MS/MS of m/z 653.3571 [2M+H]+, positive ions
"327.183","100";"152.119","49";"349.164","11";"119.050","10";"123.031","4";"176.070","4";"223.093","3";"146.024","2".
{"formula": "C18H22N4O2", "rdbe": "10", "smiles": "Cc1ccccc1C(=O)NCC(=O)N1CCCC(c2ccn[nH]2)C1", "instrument": "Bruker timsTOF Pro 2", "collision_energy": "20/40/60 eV combined", "ccs": "236.9"}
